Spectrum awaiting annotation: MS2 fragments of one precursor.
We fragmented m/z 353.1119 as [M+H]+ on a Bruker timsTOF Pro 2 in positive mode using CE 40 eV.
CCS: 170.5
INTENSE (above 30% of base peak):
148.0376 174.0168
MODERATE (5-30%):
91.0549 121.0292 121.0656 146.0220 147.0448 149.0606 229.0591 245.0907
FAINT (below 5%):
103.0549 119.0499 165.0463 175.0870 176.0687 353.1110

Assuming [M+H]+, subtracting the adduct gives 353.1119 - 1.0073 = 352.1046 Da for the neutral.
Taking C17H15F3N2O3 from the 106 candidates at 10 ppm (+3.3 ppm error, RDBE 10).
Candidate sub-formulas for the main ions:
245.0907 C11H12F3N2O+, loss of C6H4O2
229.0591 C10H8F3N2O+, loss of C7H8O2
174.0168 C7H3F3NO+, loss of C10H13NO2
148.0376 C6H5F3N+, loss of C11H11NO3
146.0220 C6H3F3N+, loss of C11H13NO3
Portions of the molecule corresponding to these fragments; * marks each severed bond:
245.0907 *CC(*)CN(C)C(=O)c1ccncc1C(F)(F)F
229.0591 *C(*)CN(C)C(=O)c1ccncc1C(F)(F)F
174.0168 *C(=O)c1ccncc1C(F)(F)F
148.0376 *c1ccncc1C(F)(F)F
Pretty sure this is N-[(2,3-dihydro-1,4-benzodioxin-2-yl)methyl]-N-methyl-3-(trifluoromethyl)pyridine-4-carboxamide, C17H15F3N2O3, SMILES CN(CC1COc2ccccc2O1)C(=O)c1ccncc1C(F)(F)F.
